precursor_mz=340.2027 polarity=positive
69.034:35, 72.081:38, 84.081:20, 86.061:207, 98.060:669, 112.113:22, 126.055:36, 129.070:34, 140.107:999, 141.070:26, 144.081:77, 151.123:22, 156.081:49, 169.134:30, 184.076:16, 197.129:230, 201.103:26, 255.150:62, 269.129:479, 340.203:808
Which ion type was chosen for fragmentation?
[M+H]+
Formulas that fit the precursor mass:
C14H31Cl2N5 (-0.7 ppm), C17H26FN3O3 (-1.2 ppm), C20H25N3O2 (+2.2 ppm), C12H30ClN7S (-5.2 ppm); 29 CHNOPSFCl formulas within 10 ppm
Based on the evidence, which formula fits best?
C20H25N3O2
Canonical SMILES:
CC(C)C1NCCC1C(=O)NCC(=O)Nc1cccc2ccccc12
Instrument:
Bruker timsTOF Pro 2
Which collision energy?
stepped 20/40/60 eV
Collision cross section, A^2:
190.3
